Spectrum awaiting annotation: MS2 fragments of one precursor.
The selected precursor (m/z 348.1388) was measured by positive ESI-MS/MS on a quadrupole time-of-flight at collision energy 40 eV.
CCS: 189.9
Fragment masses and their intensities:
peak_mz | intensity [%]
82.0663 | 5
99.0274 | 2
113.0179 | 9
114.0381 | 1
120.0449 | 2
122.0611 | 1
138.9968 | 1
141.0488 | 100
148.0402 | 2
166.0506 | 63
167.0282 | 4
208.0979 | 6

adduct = [M+H]+
formula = C17H21N3O3S
smiles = Cc1[nH]c(C(=O)Nc2nc(C3CC3)cs2)c(C)c1C(=O)OC(C)C
